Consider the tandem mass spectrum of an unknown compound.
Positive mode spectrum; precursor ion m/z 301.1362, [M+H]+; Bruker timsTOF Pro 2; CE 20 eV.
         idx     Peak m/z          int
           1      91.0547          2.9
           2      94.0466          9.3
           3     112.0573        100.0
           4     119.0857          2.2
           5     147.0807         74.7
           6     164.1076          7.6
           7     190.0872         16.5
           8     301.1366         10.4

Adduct [M+H]+ -> M = 301.1362 - 1.0073 = 300.1289 Da
There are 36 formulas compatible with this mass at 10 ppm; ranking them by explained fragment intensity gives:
C14H18F2N2O3 +1.2 ppm, 100%
C14H21FN2O2S -6.2 ppm, 100%
C7H18F2N8OS -1.0 ppm, 99%
C8H19F2N6O2P +4.7 ppm, 99%
C7H15F3N8O2 +6.4 ppm, 99%
Fragment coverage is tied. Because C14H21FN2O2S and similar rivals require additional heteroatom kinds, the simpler C14H18F2N2O3 is chosen (+1.2 ppm; RDBE 6).
Observed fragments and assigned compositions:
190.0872 C8H13FNO3+, loss of C6H6FN
147.0807 C10H11O+, loss of C4H8F2N2O2
112.0573 C3H8F2NO+, loss of C11H11NO2
94.0466 C3H6F2N+, loss of C11H13NO3
Each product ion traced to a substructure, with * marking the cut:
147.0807 *CC1CCOc2ccccc21
112.0573 *NCC(F)(F)CO
94.0466 *CC(F)(F)CN*
So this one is 3-(2,2-difluoro-3-hydroxypropyl)-1-[(3,4-dihydro-2H-1-benzopyran-4-yl)methyl]urea, C14H18F2N2O3, with SMILES O=C(NCC1CCOc2ccccc21)NCC(F)(F)CO.
